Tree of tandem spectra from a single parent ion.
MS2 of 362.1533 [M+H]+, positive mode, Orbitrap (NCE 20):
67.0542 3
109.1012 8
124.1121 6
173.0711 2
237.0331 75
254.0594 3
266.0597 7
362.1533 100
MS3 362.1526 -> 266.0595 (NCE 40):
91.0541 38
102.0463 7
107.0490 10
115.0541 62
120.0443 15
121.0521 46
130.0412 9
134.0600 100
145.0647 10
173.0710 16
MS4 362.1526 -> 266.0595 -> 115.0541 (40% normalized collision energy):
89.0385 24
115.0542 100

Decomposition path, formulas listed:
C18H24N3O3S+ -(C7H12)-> C11H12N3O3S+
Formula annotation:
C18H23N3O3S
Tentative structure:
c1cccc(OC)c1-n1cc(S(=O)(=O)N2CC3(CCCCC3)C2)cn1
